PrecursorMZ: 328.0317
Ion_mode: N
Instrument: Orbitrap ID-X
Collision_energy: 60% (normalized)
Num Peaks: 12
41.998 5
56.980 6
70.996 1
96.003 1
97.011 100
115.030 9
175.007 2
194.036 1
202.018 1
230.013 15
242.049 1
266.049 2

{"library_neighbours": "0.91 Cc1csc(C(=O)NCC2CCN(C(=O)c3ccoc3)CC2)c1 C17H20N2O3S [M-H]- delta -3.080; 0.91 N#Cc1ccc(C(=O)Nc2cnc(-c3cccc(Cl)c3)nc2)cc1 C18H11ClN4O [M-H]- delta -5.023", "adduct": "[M-H]-", "formula": "C16H12ClN3OS", "diagnostic_ions": "41.998 = cyanate", "smiles": "Cc1ccc(C(=O)Nc2cnc(-c3cccc(Cl)c3)nc2)s1"}
